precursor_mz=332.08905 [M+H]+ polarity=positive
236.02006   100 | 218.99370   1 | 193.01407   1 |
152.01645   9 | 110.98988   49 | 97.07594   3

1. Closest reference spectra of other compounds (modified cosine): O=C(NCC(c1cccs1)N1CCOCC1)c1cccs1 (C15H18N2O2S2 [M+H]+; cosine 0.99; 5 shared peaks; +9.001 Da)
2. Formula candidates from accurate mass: C10H16F3N3O4S (+1.2 ppm), C16H17N3OS2 (+1.4 ppm), C12H18Cl2F3N3 (-3.7 ppm), C21H14FNS (-4.0 ppm), C15H13N3O6 (+4.0 ppm); 37 CHNOPSFCl formulas within 5 ppm
3. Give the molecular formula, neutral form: C16H17N3OS2
4. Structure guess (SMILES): Cc1cc(C)n(C(CNC(=O)c2cccs2)c2cccs2)n1
5. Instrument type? Orbitrap ID-X
6. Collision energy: NCE 20
